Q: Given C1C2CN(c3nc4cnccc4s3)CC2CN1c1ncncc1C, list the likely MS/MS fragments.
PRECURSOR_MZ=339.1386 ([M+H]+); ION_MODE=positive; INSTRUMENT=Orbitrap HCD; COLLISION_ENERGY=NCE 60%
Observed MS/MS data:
95.060 100
137.017 82
339.138 67
122.071 63
174.103 42
164.027 40
178.043 30
148.087 30
